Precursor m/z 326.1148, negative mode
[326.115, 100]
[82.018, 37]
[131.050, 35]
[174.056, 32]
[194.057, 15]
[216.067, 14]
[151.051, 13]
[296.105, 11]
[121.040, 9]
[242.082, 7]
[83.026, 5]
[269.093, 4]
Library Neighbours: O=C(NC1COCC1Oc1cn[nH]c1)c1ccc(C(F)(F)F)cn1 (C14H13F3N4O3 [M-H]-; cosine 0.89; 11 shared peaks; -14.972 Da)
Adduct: [M-H]-
Formula: C17H17N3O4
Fragments: 216.067 C12H10NO3-, 194.057 C8H8N3O3-, 174.056 C10H8NO2-, 131.050 C9H7O-, 82.018 C3H2N2O-
Rdbe: 11
Smiles: Cc1oc2ccccc2c1C(=O)NC1COCC1Oc1cn[nH]c1
Instrument: Bruker timsTOF Pro 2
Collision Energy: 20/40/60 eV combined
Ccs: 177.0
